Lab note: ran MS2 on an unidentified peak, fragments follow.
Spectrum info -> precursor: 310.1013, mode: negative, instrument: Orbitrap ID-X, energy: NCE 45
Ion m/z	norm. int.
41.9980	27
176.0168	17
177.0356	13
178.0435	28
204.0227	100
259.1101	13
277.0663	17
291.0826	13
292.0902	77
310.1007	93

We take [M-H]-, so the intact neutral weighs 310.1013 + 1.0073 = 311.1086 Da.
Accurate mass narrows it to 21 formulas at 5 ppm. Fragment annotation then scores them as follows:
C15H19FNO3P -0.3 ppm, 86%
C16H19ClFNO2 -0.8 ppm, 90%
C17H17N3OS -2.1 ppm, 100%
C11H16F3N3O4 -2.3 ppm, 96%
C12H20F2NO4P -3.9 ppm, 85%
Fragments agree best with C17H17N3OS, which has 11 rings plus double bonds and a -2.1 ppm error.
Interpretation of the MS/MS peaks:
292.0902 C17H14N3S-, loss of water (H2O)
277.0663 C16H11N3S-, loss of CH5O
176.0168 C9H6NOS-, loss of C8H10N2
41.9980 CNO-, loss of C16H16N2S; cyanate
Here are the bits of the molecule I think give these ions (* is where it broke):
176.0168 *CSCC(=O)Nc1ccc(*)cc1
The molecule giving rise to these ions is c12ccccc1nc(CSCC(=O)Nc1ccc(C)cc1)[nH]2 (C17H17N3OS).
